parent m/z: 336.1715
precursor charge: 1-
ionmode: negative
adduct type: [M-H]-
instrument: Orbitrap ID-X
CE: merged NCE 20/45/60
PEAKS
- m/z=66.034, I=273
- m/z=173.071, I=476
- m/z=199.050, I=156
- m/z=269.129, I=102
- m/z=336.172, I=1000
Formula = C20H23N3O2
Smiles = c1(NC(=O)C(CC(C)C)n2cccc2)ccc2c(C)cc(=O)[nH]c2c1
